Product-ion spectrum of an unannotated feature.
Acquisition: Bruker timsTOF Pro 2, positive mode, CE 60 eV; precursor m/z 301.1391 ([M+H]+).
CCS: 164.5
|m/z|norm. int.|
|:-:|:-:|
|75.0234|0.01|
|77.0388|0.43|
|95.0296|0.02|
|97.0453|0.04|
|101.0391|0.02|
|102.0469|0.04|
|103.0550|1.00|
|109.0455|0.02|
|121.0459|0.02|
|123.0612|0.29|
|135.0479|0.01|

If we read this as [M+H]+, the neutral should be 301.1391 - 1.0073 = 300.1318 Da.
Elemental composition C14H21FN2O2S (+3.5 ppm, RDBE 5), picked from 37 formulas within 10 ppm.
Fragment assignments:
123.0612 C8H8F+, loss of C6H14N2O2S
102.0469 C8H6+, loss of C6H16FN2O2S
97.0453 C6H6F+, loss of C8H16N2O2S
77.0388 C6H5+, loss of C8H17FN2O2S; phenyl
Fragment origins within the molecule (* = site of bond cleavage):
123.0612 *CCc1ccccc1F
102.0469 *CCc1ccccc1*
97.0453 *c1ccccc1F
77.0388 *c1ccccc1*
Final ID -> c1(F)ccccc1CCN1CCC(NS(C)(=O)=O)CC1 | C14H21FN2O2S
